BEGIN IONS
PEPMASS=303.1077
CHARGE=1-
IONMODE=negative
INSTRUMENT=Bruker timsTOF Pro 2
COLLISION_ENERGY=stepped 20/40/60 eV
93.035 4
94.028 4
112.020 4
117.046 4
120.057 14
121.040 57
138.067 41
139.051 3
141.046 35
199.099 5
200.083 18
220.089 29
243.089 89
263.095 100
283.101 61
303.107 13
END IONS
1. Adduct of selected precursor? [M-H]-
2. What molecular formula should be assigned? C12H15F3N4O2
3. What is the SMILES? CCc1cc(C(=O)N2CC(C(N)=O)C(C(F)(F)F)C2)[nH]n1
